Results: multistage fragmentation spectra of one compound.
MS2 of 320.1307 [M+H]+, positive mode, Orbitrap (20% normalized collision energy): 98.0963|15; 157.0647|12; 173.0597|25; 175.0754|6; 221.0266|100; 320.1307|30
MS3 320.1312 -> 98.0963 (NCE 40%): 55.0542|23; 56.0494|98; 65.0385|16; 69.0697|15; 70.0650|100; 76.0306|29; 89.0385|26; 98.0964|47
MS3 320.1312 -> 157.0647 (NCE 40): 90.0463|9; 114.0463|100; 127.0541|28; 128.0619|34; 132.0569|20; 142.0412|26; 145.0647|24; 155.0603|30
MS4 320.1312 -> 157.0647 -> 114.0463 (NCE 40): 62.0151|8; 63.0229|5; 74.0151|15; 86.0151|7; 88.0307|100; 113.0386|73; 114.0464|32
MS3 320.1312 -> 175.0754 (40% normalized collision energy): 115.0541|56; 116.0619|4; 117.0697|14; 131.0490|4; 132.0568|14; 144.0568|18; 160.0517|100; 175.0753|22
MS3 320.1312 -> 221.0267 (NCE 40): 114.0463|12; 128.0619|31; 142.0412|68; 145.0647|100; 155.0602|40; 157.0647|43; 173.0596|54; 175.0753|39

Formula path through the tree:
C17H22NO3S+ -(C11H10O3S)-> C6H12N+
C17H22NO3S+ -(C6H13NO2S)-> C11H9O+ -(C2H3O)-> C9H6+
C17H22NO3S+ -(C6H13N)-> C11H9O3S+
1. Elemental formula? C17H21NO3S
2. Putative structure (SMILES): N1(S(=O)(=O)c2ccc(OC)c3ccccc23)CCCC(C)C1
